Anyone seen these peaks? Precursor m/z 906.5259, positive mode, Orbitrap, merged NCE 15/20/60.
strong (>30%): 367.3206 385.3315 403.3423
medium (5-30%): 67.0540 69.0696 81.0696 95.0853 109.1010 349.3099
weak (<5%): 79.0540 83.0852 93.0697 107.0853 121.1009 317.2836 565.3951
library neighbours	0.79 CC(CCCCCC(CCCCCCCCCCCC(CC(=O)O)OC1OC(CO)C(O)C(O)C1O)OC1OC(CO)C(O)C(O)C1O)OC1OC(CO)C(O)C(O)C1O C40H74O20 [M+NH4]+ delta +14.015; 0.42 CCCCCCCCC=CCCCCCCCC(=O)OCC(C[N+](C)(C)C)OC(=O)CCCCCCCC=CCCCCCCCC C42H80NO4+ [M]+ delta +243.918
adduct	[M+NH4]+
formula	C41H76O20
fragments	565.3951 C29H57O10+
smiles	COC(=O)CC(CCCCCCCCCCCC(CCCCCC(C)OC1OC(CO)C(O)C(O)C1O)OC1OC(CO)C(O)C(O)C1O)OC1OC(CO)C(O)C(O)C1O
